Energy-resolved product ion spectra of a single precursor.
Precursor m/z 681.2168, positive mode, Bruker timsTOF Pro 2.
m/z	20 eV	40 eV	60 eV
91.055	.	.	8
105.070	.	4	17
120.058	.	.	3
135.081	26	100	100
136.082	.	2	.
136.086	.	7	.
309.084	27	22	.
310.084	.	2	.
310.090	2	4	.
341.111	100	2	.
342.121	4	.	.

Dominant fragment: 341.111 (C16H16F3N2O3+) at low energy, 135.081 (C9H11O+) at high energy.
ADDUCT: [2M+H]+
FRAGMENTS: 341.111 C16H16F3N2O3+; 309.084 C15H12F3N2O2+; 135.081 C9H11O+; 105.070 C8H9+
FORMULA: C16H15F3N2O3
SMILES: COCc1ccc(CNC(=O)c2ccc(C(F)(F)F)c(=O)[nH]2)cc1
NAME: N-{[4-(methoxymethyl)phenyl]methyl}-6-oxo-5-(trifluoromethyl)-1,6-dihydropyridine-2-carboxamide
